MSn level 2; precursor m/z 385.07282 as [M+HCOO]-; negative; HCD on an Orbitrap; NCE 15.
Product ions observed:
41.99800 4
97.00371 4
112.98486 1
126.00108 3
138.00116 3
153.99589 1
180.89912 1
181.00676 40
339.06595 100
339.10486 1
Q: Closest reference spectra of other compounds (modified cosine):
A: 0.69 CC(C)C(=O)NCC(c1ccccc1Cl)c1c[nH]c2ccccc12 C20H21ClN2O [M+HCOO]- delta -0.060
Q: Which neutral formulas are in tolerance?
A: C7H20Cl2FN6O2P (-0.1 ppm), C15H12N6O2S (+1.1 ppm), C11H21Cl2F3N2S (-2.5 ppm), C10H19ClF2O8 (+2.8 ppm), C13H19Cl2FN2O3 (-3.1 ppm); 58 CHNOPSFCl formulas within 5 ppm
Q: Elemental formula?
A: C15H12N6O2S
Q: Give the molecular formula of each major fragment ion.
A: 339.06595 C15H11N6O2S-; 41.99800 CNO-
Q: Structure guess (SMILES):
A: Cn1nnc2ccc(-c3noc(CNC(=O)c4cccs4)n3)cc21
